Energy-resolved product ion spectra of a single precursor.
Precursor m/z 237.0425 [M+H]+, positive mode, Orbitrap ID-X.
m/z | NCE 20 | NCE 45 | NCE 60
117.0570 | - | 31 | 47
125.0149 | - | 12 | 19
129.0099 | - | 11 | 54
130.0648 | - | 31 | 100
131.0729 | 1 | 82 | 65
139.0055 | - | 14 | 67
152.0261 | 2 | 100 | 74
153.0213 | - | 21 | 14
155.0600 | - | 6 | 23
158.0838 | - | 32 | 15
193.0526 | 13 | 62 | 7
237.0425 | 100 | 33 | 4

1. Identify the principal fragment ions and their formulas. 193.0526 C10H10ClN2+, 158.0838 C10H10N2+, 155.0600 C10H7N2+, 125.0149 C7H6Cl+
2. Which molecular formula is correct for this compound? C11H9ClN2O2
3. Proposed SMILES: Cc1c(C(=O)O)cnn1-c1ccc(Cl)cc1
